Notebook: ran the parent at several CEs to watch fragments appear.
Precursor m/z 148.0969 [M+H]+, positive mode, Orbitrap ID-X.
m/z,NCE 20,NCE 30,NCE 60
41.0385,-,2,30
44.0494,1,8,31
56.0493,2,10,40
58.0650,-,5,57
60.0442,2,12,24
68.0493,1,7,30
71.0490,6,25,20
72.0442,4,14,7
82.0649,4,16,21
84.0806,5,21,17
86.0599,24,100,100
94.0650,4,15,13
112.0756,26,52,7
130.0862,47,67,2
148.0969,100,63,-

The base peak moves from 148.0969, C6H14NO3+, at the lowest energy to 86.0599, C4H8NO+, at the highest.
Q: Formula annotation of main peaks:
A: 130.0862 C6H12NO2+, 112.0756 C6H10NO+, 94.0650 C6H8N+, 86.0599 C4H8NO+, 84.0806 C5H10N+, 82.0649 C5H8N+, 72.0442 C3H6NO+, 71.0490 C4H7O+
Q: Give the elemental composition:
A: C6H13NO3
Q: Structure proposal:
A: OCC1NCCC(O)C1O
Q: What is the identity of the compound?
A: Fagomine
